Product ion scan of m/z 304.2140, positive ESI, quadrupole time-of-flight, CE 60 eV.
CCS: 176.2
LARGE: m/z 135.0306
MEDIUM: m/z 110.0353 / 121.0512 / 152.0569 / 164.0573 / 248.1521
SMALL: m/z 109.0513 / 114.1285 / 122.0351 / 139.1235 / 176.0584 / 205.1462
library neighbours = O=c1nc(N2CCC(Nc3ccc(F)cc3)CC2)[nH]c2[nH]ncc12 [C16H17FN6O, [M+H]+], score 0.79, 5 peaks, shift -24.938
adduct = [M+H]+
candidate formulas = C16H25N5O (+2.7 ppm), C15H30ClN3O (-3.4 ppm), C11H25F4N5 (+7.0 ppm); 8 CHNOPSFCl formulas within 10 ppm
formula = C16H25N5O
neutral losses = C4H8 (butene) to 248.1521
groups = piperidine; pyrazole; pyrimidine
smiles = CCC1CCCN(c2nc3c(cnn3C(C)(C)C)c(=O)[nH]2)C1
name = 1-tert-butyl-6-(3-ethylpiperidin-1-yl)-1H,4H,5H-pyrazolo[3,4-d]pyrimidin-4-one
